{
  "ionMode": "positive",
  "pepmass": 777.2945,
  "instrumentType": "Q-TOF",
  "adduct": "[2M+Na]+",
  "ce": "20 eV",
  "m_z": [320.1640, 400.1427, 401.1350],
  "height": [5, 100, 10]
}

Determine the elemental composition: C17H23N5O3S.
